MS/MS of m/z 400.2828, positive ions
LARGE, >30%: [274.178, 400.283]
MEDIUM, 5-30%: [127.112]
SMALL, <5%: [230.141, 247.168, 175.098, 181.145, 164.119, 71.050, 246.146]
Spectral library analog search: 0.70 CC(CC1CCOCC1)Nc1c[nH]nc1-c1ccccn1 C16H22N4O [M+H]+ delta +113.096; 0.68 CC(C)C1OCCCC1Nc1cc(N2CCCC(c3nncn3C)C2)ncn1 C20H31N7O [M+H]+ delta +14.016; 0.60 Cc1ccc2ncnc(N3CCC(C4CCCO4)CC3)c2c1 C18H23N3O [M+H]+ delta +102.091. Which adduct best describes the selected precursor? [M+H]+. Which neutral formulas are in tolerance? C21H33N7O (+2.2 ppm), C17H38FN3O6 (+2.7 ppm), C14H38N7O4P (+8.1 ppm), C21H38FN3OS (+8.9 ppm), C15H38FN7O2S (-9.1 ppm); 28 CHNOPSFCl formulas within 10 ppm. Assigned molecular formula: C21H33N7O. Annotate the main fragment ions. 274.178 C13H20N7+; 127.112 C8H15O+. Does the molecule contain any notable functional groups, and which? piperidine; pyrimidine. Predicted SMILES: c1(N2CCC(c3nncn3CC)CC2)cc(NC2CCCOC2C(C)C)ncn1. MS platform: Bruker timsTOF Pro 2. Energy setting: 40 eV. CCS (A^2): 200.3.
